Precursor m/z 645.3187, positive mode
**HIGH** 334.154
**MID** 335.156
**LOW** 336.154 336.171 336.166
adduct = [2M+Na]+
neutral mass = 311.1634
formula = C18H21N3O2
rdbe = 10
instrument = Bruker timsTOF Pro 2
collision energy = stepped 20/40/60 eV
